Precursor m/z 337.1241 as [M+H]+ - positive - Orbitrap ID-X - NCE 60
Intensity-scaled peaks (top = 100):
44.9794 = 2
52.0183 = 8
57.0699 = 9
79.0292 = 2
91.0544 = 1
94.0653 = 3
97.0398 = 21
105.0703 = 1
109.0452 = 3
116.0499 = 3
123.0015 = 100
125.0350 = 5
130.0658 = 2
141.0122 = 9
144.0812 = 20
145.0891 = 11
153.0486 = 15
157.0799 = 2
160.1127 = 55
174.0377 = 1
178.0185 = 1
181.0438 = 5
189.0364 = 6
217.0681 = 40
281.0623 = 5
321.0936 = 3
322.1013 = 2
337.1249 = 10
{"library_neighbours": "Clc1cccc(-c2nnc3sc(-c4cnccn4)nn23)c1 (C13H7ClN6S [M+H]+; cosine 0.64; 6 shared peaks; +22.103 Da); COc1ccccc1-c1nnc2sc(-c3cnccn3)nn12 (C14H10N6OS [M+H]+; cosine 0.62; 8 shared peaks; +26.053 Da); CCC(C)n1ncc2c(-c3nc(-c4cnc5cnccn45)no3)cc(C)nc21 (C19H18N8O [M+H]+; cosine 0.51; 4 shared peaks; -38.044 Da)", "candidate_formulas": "C17H16N6S (+3.3 ppm), C11H23F3N2O2S2 (+4.5 ppm), C21H20O2S (-4.7 ppm); 36 CHNOPSFCl formulas within 5 ppm", "formula": "C17H16N6S", "precursor_ion": "C17H17N6S+", "fragments": "281.0623 C13H9N6S+; 57.0699 C4H9+", "smiles": "CC(C)(C)c1ccc(-c2nnc3sc(-c4cnccn4)nn23)cc1", "name": "3-(4-tert-butylphenyl)-6-(2-pyrazinyl)[1,2,4]triazolo[3,4-b][1,3,4]thiadiazole"}
